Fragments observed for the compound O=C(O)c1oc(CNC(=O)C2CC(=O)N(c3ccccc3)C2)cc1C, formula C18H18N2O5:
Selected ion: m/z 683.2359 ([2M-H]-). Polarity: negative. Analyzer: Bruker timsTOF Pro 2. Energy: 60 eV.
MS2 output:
LARGE (>30%): 98.024, 192.067, 203.082
MEDIUM (5-30%): 110.024
SMALL (<5%): 164.072
